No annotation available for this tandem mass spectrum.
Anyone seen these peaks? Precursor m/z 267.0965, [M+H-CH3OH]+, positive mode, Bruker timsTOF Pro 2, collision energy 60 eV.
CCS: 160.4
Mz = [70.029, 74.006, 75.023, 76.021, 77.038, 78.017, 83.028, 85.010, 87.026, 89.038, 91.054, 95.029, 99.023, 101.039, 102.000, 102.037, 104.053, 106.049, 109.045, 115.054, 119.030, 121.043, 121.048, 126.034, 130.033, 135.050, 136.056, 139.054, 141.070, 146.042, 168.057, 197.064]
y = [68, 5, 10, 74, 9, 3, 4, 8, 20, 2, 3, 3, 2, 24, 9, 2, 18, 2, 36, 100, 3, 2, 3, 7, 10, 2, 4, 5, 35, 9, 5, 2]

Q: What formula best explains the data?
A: C14H19FN2O2S
Q: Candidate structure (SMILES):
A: Fc1ccc(C(CNC(=O)N2CCSCC2)OC)cc1
